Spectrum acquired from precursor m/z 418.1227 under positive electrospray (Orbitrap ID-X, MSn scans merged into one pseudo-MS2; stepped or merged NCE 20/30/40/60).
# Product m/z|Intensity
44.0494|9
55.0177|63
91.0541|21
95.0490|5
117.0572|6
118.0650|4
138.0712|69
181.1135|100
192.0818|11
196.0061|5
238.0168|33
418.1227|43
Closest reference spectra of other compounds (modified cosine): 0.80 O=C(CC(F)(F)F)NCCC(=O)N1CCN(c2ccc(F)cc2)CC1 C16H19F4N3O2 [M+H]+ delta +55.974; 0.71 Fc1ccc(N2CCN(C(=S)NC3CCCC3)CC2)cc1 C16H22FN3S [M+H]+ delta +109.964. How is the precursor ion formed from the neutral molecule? [M+H]+. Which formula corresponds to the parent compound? C20H20FN3O4S. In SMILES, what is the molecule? O=C(CCN1C(=O)c2ccccc2S1(=O)=O)N1CCN(c2ccccc2F)CC1.
